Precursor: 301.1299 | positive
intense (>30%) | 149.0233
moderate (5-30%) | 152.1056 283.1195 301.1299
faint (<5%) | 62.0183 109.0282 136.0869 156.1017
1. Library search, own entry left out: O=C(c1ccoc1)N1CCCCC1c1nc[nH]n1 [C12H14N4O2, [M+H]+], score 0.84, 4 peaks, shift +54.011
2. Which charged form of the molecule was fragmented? [M+H]+
3. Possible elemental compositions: C15H16N4O3 (+1.3 ppm), C8H22ClN6O2P (-1.4 ppm), C12H17FN4O4 (-2.5 ppm), C11H20F3N2O2P (+3.9 ppm), C13H21N2O4P (-4.2 ppm); 18 CHNOPSFCl formulas within 5 ppm
4. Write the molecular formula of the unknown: C15H16N4O3
5. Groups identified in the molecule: amide, benzene ring, pyrimidine
6. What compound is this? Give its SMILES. CN(C)c1nccc(CNC(=O)c2ccc3c(c2)OCO3)n1
7. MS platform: Orbitrap ID-X
8. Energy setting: NCE 30%
